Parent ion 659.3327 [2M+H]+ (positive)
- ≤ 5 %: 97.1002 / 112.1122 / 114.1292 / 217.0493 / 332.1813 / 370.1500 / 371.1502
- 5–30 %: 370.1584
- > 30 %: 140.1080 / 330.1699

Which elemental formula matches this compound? C19H23NO4. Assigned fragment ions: 330.1699 C19H24NO4+; 217.0493 C12H9O4+; 140.1080 C8H14NO+. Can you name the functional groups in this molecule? amide; methoxy; benzene ring; piperidine. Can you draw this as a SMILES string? COc1ccc2c(CC(=O)N3CC(C)CC(C)C3)cc(=O)oc2c1. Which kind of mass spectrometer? Bruker timsTOF Pro 2. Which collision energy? 40 eV. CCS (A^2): 253.4.
